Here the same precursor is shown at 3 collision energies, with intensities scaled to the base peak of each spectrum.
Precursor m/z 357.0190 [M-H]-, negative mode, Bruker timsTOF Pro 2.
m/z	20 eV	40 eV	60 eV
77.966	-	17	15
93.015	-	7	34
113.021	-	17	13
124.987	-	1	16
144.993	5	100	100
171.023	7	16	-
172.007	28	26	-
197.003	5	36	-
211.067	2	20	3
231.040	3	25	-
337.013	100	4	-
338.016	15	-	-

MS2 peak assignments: 337.013 C14H10FN2O3S2-, 197.003 C7H5N2O3S-, 171.023 C6H7N2O2S-, 124.987 C6H2FS-, 93.015 C6H2F-, 77.966 NO2S-. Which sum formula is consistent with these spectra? C14H12F2N2O3S2. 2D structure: NS(=O)(=O)c1ccc(NC(=O)CSc2ccc(F)cc2F)cc1.
